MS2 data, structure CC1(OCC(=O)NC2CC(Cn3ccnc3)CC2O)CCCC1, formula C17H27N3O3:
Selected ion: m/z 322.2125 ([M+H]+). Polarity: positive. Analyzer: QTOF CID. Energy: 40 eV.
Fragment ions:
69.0452:131 76.0396:112 79.0546:173 83.0860:309 96.0814:999 97.0654:207 114.0920:162 147.0927:40 154.0872:117 172.0977:292 240.1355:612
